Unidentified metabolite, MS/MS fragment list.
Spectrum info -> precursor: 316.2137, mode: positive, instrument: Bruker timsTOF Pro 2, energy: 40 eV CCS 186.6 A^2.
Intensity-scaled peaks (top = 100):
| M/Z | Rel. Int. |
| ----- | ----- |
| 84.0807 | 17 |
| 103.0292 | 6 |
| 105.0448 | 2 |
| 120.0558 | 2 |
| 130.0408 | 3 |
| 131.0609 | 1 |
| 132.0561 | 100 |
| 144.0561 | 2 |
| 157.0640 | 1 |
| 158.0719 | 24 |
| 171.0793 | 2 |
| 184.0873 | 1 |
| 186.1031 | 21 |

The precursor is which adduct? [M+H]+. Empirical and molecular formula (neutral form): C17H25N5O. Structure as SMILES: CC(C)NC(=O)CN(C)C1CCN(c2ccc(C#N)cn2)CC1.
